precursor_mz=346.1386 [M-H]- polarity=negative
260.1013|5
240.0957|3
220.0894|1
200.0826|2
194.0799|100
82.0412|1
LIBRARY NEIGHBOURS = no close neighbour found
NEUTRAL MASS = 347.1457
CANDIDATE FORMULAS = C15H20F3N3O3 (+0.6 ppm), C21H21N3S (+0.7 ppm), C13H22F5N3S (+1.2 ppm); 62 CHNOPSFCl formulas within 10 ppm
FORMULA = C15H20F3N3O3
GROUPS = carboxylic acid, amide, pyrazole, trifluoromethyl
SMILES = CC(C)(C(=O)O)n1ccc(NC(=O)C2CCCC(C(F)(F)F)C2)n1
INSTRUMENT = Bruker timsTOF Pro 2
COLLISION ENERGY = 40 eV
CCS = 177.2
